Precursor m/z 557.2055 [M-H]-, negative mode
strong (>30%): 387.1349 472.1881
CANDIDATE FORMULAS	C27H31FN4O8 (+0.3 ppm), C20H39N4O10PS (+0.6 ppm), C31H28F6N2O (+3.9 ppm); 265 CHNOPSFCl formulas within 5 ppm
FORMULA	C27H31FN4O8
GROUPS	amide; ketone; phenol; alcohol; tertiary amine; benzene ring; pyrrolidine
SMILES	CN(C)C1C(=O)C(C(N)=O)=C(O)C2(O)C(=O)C3=C(O)c4c(O)c(NC(=O)CN5CCCC5)cc(F)c4CC3CC12
NAME	Eravacycline
INSTRUMENT	Orbitrap ID-X
COLLISION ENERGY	NCE 30
